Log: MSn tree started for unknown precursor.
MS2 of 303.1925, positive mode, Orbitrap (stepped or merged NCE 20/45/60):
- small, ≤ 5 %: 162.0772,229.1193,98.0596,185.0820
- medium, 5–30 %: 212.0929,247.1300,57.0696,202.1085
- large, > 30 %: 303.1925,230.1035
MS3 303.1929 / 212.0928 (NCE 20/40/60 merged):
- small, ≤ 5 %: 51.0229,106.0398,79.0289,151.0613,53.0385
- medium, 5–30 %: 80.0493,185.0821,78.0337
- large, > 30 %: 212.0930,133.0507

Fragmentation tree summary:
C15H23N6O+, minus C4H13NO gives C11H10N5+
ADDUCT	[M+H]+
FORMULA	C15H22N6O
SMILES	Cn1ncc2c(N3CCC(C(=O)NC(C)(C)C)C3)ncnc21
